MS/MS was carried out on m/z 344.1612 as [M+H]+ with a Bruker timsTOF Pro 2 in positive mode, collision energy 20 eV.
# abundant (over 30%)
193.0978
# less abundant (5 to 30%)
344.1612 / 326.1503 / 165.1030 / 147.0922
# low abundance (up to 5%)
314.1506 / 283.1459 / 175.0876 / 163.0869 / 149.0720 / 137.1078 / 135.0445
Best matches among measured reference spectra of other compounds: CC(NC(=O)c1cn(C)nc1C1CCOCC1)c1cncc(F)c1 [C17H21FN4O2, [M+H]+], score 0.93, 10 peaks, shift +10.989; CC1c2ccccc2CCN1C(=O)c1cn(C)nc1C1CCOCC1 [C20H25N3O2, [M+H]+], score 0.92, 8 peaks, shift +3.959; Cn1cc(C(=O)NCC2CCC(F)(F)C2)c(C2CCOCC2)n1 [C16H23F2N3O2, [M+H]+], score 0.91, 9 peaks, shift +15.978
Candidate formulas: C18H21N3O4 (+2.1 ppm), C16H26NO5P (-2.7 ppm), C17H26ClNO4 (-3.2 ppm), C14H25F3NO3P (+4.4 ppm), C18H24ClF2NO (+7.2 ppm); 51 CHNOPSFCl formulas within 10 ppm
Q: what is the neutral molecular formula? C18H21N3O4
Moieties: carboxylic acid, amide, benzene ring, pyrazole
In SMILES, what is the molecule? Cn1cc(C(=O)NCc2ccc(C(=O)O)cc2)c(C2CCOCC2)n1
